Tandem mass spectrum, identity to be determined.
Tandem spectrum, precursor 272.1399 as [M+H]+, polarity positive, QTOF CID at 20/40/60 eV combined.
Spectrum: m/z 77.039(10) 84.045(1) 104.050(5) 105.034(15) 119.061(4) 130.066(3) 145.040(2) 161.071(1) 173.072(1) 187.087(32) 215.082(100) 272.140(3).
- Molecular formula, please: C15H17N3O2
- Structure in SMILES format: O=C(CCCc1nnc(-c2ccccc2)o1)N1CCC1
